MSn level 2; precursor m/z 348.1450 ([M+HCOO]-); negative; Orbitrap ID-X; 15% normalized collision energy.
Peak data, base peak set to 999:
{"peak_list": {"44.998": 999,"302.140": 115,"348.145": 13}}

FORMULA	C17H21NO4
FRAGMENTS	302.140 C17H20NO4-; 44.998 CHO2-
RDBE	8
SMILES	CC(O)(CNC(=O)C1CC=CCC1)c1ccc2c(c1)OCO2
NAME	N-(2-(benzo[d][1,3]dioxol-5-yl)-2-hydroxypropyl)cyclohex-3-enecarboxamide
